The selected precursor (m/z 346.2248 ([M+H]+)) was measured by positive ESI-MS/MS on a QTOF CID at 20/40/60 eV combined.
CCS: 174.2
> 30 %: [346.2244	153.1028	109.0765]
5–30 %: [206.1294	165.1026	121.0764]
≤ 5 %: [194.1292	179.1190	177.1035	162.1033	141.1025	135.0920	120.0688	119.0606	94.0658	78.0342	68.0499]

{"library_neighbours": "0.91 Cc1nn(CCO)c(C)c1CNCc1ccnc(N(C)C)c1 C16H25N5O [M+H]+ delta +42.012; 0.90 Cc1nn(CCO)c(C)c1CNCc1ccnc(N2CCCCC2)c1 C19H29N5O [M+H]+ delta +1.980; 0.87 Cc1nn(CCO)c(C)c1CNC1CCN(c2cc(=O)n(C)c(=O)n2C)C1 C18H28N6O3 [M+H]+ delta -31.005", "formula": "C18H27N5O2", "fragments": "206.1294 C11H16N3O+; 165.1026 C9H13N2O+; 153.1028 C8H13N2O+; 135.0920 C8H11N2+; 121.0764 C7H9N2+; 119.0606 C7H7N2+; 109.0765 C6H9N2+", "smiles": "Cc1nn(CCO)c(C)c1CNCc1ccnc(N2CCOCC2)c1"}
